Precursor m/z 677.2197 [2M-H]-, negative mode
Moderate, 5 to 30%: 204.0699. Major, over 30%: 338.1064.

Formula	C16H21NO5S
Precursor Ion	C32H41N2O10S2-
Fragments	338.1064 C16H20NO5S-; 204.0699 C8H14NO3S-
Smiles	O=C(O)c1cccc(CS(=O)(=O)N2CCOC3CCCCC32)c1
Instrument	Bruker timsTOF Pro 2
Collision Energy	40 eV
Ccs	255.1
